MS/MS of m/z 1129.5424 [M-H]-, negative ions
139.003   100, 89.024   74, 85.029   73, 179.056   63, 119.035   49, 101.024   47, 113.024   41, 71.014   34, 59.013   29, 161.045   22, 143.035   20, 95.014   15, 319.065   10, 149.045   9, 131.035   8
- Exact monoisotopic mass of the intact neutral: 1130.5509
- Suggest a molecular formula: C55H86O24
- Major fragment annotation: 179.056 C6H11O6-; 89.024 C3H5O3-; 85.029 C4H5O2-
- Do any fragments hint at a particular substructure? 113.024 = hexuronic-acid or hexose ring fragment; 59.013 = acetate or sugar cross-ring ion
- Classification: Prenol lipids / Terpene glycosides
- Biosynthetic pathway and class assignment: Terpenoids; Triterpenoids
- Best-matching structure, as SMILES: CC=C(C)C(=O)OC1C(O)C2(COC(C)=O)C(O)CC3(C)C(=CCC4C5(C)CCC(OC6OC(C(=O)O)C(OC7OC(CO)C(O)C(O)C7O)C(O)C6OC6OC(CO)C(O)C(O)C6O)C(C)(CO)C5CCC43C)C2CC1(C)C
- Natural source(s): Aesculus chinensis, Aesculus hippocastanum
- Instrument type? Orbitrap ID-X
- CE: 20% (normalized)
